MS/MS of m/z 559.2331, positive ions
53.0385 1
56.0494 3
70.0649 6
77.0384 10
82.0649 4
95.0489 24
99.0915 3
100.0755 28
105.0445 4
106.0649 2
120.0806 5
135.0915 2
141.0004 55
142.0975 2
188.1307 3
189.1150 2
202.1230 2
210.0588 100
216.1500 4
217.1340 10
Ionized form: [M+H]+. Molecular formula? C26H34N6O6S. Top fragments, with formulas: 217.1340 C13H17N2O+; 210.0588 C10H12NO2S+; 141.0004 C6H5O2S+; 100.0755 C5H10NO+; 77.0384 C6H5+. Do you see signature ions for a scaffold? 120.0806 = phenylalanine immonium, 77.0384 = phenyl, 70.0649 = pyrrolinium (proline/pyrrolidine immonium). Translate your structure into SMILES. NC(N)=NCCCCC(=O)Nc1ccc(CC(NC(=O)C2CCCN2S(=O)(=O)c2ccccc2)C(=O)O)cc1. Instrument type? Orbitrap ID-X. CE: 60% (normalized).
